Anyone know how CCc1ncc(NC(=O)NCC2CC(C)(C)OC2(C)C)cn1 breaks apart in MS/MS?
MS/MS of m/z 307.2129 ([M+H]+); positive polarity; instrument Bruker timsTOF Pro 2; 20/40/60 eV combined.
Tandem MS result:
TALL, > 30 %:
150.067 [C7H8N3O+]; 307.214 [C16H27N4O2+]
MEDIUM, 5–30 %:
124.088 [C6H10N3+]; 135.044; 289.203 [C16H25N4O+]
SHORT, ≤ 5 %:
82.053 [C4H6N2+]; 95.061 [C5H7N2+]; 97.077 [C5H9N2+]; 107.061 [C6H7N2+]; 109.064 [C7H9O+]; 122.073 [C6H8N3+]; 179.094 [C8H11N4O+]
